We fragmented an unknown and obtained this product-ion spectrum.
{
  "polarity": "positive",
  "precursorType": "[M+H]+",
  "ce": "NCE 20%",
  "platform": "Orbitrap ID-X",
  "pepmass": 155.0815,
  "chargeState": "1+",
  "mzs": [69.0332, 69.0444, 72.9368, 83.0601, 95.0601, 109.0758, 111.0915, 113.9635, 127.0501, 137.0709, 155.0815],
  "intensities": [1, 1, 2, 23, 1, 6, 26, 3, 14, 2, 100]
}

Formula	C7H10N2O2
Smiles	CCn1ncc(C(=O)O)c1C
Name	1-Ethyl-5-methyl-1H-pyrazole-4-carboxylic acid
